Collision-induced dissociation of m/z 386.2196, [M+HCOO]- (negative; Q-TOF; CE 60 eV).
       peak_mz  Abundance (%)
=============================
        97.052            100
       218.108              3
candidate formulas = C19H27N5O (-0.5 ppm), C11H31N7O3S (+1.4 ppm), C14H27F4N5 (+3.3 ppm), C16H33F2NO2S (+4.1 ppm), C13H32ClN5O3 (+5.9 ppm); 18 CHNOPSFCl formulas within 10 ppm
formula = C19H27N5O
fragments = 97.052 C3H5N4-
smiles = CCn1cnnc1CNC(=O)NCC1CCC(c2ccccc2)CC1
